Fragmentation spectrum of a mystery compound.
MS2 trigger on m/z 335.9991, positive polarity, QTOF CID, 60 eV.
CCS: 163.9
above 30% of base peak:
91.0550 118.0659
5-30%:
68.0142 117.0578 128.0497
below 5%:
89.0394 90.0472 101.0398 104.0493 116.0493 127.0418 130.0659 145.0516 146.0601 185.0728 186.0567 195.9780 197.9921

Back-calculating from [M+H]+, 335.9991 - 1.0073 yields a neutral mass of 334.9918 Da.
The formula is C13H10BrN3O3 (+3.8 ppm, RDBE 10).
The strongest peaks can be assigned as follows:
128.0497 C9H6N+, loss of C4H5BrN2O3
118.0659 C8H8N+, loss of C5H3BrN2O3
117.0578 C8H7N+, loss of C5H4BrN2O3
91.0550 C7H7+, loss of C6H4BrN3O3; benzyl/tropylium
68.0142 C3H2NO+, loss of C10H9BrN2O2
Our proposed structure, NC(=O)c1cc(C(=O)N2CCc3cccc(Br)c32)on1, matches the formula C13H10BrN3O3.
